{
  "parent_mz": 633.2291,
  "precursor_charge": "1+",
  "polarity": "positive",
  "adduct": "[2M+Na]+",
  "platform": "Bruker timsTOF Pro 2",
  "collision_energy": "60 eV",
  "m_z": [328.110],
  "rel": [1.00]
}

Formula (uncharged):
C15H19N3O2S
